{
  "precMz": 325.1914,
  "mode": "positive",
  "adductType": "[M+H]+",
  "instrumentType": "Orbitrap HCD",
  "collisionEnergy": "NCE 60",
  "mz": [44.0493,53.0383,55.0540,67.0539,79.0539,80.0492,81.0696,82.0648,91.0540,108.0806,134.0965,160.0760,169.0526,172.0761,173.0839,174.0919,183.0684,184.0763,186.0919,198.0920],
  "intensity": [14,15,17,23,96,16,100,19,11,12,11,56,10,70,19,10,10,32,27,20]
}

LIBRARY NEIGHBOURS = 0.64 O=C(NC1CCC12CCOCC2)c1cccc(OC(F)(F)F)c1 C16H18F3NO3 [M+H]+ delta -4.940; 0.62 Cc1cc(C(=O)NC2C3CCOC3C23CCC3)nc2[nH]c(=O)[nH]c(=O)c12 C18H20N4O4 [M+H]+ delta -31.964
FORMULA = C20H24N2O2
FRAGMENTS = 172.0761 C11H10NO+; 81.0696 C6H9+; 79.0539 C6H7+
NP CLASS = Alkaloids / Tryptophan alkaloids
GROUPS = alcohol, methoxy, tertiary amine, benzene ring, pyridine, piperidine
SMILES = C(=C)C1CN2CCC1CC2C(O)c1ccnc2ccc(OC)cc12
